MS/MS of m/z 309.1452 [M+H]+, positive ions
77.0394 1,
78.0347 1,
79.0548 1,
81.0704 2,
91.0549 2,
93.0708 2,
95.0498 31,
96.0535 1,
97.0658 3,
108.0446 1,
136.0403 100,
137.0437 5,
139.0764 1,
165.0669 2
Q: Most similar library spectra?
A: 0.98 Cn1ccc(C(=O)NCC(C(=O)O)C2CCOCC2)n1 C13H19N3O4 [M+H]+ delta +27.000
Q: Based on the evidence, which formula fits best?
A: C15H20N2O5
Q: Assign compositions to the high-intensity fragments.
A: 136.0403 C7H6NO2+, 95.0498 C6H7O+
Q: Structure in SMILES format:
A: Cn1cccc(C(=O)NCC(C(=O)O)C2CCOCC2)c1=O
Q: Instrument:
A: Bruker timsTOF Pro 2
Q: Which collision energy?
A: 40 eV
Q: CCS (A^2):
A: 171.6
